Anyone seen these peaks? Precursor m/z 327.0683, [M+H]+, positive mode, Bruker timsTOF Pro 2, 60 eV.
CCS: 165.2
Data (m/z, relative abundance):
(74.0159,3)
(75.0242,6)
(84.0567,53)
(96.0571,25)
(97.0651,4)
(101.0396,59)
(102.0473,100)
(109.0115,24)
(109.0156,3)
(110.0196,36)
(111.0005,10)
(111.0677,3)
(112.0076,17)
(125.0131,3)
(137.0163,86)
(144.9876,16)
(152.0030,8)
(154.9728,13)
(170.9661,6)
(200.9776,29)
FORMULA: C13H15ClN4O2S
SMILES: CN(Cc1cnnn1C)C1CS(=O)(=O)c2ccc(Cl)cc21
NAME: 5-chloro-3-{methyl[(1-methyl-1H-1,2,3-triazol-5-yl)methyl]amino}-2,3-dihydro-1lambda6-benzothiophene-1,1-dione
